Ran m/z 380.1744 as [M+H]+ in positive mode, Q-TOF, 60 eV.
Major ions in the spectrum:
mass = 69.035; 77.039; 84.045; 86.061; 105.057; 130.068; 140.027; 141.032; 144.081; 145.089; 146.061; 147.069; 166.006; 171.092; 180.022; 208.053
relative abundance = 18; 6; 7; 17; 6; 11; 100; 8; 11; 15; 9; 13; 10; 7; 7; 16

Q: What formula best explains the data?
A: C19H26ClN3O3
Q: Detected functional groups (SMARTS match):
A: amide; tertiary amine; benzene ring; morpholine; aryl chloride
Q: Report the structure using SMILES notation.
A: O=C(CCCNC(=O)C1CC1)Nc1ccc(Cl)c(CN2CCOCC2)c1
